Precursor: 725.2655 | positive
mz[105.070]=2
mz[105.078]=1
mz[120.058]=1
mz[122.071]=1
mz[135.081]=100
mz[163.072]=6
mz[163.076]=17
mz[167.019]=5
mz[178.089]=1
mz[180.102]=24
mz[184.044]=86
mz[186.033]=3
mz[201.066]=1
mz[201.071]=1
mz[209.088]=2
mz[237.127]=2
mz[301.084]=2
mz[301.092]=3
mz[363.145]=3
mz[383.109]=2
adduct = [2M+H]+
neutral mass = 362.1300
formula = C18H22N2O4S
fragments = 184.044 C8H10NO2S+, 180.102 C10H14NO2+, 135.081 C9H11O+
groups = amide; methoxy; sulfonamide; benzene ring
name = 2-(3-methoxy-4-methylphenyl)-N-[1-(3-sulfamoylphenyl)ethyl]acetamide
smiles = COc1cc(CC(=O)NC(C)c2cccc(S(N)(=O)=O)c2)ccc1C
instrument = Bruker timsTOF Pro 2
collision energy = 60 eV
ccs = 260.7
